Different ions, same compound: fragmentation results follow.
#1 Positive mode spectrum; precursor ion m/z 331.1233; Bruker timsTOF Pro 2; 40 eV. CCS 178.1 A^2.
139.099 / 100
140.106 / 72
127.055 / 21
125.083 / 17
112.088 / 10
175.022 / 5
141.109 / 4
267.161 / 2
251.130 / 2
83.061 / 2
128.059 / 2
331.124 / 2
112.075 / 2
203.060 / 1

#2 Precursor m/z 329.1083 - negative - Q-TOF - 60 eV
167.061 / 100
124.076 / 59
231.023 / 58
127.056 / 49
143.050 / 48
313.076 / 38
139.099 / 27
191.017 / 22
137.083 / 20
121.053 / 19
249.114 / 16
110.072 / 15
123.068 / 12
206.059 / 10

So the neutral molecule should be 330.1160 from 331.1233 as [M+H]+; 330.1156 from 329.1083 as [M-H]-.
Question: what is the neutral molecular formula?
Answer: C16H18N4O2S
Question: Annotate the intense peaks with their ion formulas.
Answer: from the [M-H]- precursor, 313.076 C15H13N4O2S-; 191.017 C10H7O2S-; 139.099 C6H11N4-; 137.083 C6H9N4-; 127.056 C10H7-
Question: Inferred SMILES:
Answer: CC(C)c1nc(NS(=O)(=O)c2ccc3ccccc3c2)n(C)n1
